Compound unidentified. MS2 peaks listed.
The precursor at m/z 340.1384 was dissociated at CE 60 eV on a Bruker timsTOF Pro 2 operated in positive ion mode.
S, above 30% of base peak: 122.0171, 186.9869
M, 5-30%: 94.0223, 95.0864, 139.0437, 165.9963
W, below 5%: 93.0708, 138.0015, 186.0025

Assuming [M+H]+, subtracting the adduct gives 340.1384 - 1.0073 = 339.1311 Da for the neutral.
Mass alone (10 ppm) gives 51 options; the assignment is C17H22FNO3S, error +2.0 ppm, RDBE 7.
Diagnostic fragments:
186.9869 C7H4FO3S+, loss of C10H19N
122.0171 C7H3FO+, loss of C10H20NO2S
95.0864 C7H11+, loss of C10H12FNO3S
94.0223 C6H3F+, loss of C11H20NO3S
Fragmentation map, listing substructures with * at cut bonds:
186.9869 *C(=O)c1cc(S(*)(=O)=O)ccc1F
122.0171 *C(=O)c1cc(*)ccc1F
95.0864 *CC1CC=CCC1
94.0223 *c1ccc(F)c(*)c1
What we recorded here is N-[(cyclohex-3-en-1-yl)methyl]-2-fluoro-5-(propane-2-sulfonyl)benzamide, with formula C17H22FNO3S and SMILES CC(C)S(=O)(=O)c1ccc(F)c(C(=O)NCC2CC=CCC2)c1.
